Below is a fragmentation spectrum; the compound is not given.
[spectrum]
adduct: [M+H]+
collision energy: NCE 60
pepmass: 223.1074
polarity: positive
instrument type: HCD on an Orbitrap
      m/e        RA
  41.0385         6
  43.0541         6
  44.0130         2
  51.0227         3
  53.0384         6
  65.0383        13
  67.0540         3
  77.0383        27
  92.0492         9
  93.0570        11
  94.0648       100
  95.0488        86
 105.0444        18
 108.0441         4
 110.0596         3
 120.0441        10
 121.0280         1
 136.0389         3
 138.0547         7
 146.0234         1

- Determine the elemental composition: C11H14N2O3
- Report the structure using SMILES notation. CC(C)NC(=O)Nc1ccc(C(=O)O)cc1
